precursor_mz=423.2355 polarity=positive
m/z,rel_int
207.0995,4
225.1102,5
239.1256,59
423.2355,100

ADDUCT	[M+Na]+
CANDIDATE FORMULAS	C21H36O7 (+0.4 ppm), C19H36ClF3N2O (-1.4 ppm), C14H34ClFN8O2 (-3.6 ppm); 29 CHNOPSFCl formulas within 5 ppm
FORMULA	C21H36O7
FRAGMENTS	239.1256 C11H20NaO4+; 225.1102 C10H18NaO4+; 207.0995 C10H16NaO3+
CLASS	Organic acids and derivatives > Carboxylic acids and derivatives > Dicarboxylic acids and derivatives
NP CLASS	Polyketides; Polyethers; Macrotetrolides
GROUPS	carboxylic acid, ester, alcohol
SMILES	O(C(=O)C(C)C1CCC(CC(O)CC)O1)C(C)CC1CCC(C(C)C(=O)O)O1
NAME	Bonactin
MAIN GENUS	Streptomyces
INSTRUMENT	Orbitrap ID-X
COLLISION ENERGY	stepped or merged NCE 20/45/60
